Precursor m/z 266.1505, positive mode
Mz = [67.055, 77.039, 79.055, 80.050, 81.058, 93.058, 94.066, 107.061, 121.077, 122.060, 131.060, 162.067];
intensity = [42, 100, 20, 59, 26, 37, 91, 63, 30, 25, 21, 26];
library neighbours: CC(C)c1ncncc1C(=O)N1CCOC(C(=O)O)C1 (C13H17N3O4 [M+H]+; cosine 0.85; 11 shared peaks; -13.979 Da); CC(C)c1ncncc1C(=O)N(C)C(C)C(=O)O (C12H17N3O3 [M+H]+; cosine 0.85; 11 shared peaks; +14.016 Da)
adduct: [M+H]+
candidate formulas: C13H19N3O3 (+2.2 ppm), C11H24NO4P (-4.0 ppm), C13H19F4N (-8.1 ppm), C13H22ClF2N (+8.8 ppm); 10 CHNOPSFCl formulas within 10 ppm
formula: C13H19N3O3
precursor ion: C13H20N3O3+
fragments: 121.077 C7H9N2+, 107.061 C6H7N2+, 80.050 C5H6N+
rdbe: 6
smiles: CCCN(CC(=O)O)C(=O)c1cncnc1C(C)C
name: 2-{1-[4-(propan-2-yl)pyrimidin-5-yl]-N-propylformamido}acetic acid
instrument: Bruker timsTOF Pro 2
collision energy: 60 eV
ccs: 163.5
